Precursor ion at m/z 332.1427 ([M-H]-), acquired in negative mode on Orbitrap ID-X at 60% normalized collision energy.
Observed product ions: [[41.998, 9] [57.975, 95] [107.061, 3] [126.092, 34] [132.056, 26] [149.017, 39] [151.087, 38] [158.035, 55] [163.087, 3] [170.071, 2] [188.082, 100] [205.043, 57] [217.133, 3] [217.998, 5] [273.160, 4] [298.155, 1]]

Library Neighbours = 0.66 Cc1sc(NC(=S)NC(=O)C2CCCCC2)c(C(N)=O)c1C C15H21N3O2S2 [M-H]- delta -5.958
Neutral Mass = 333.1511
Formula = C17H23N3O2S
Fragments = 205.043 C10H9N2OS-, 151.087 C8H11N2O-, 149.017 C7H5N2S-, 126.092 C7H12NO-, 107.061 C6H7N2-, 57.975 CNS-, 41.998 CNO-
Smiles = CCC(=O)Nc1cccc(NC(=S)NC(=O)C2CCCCC2)c1
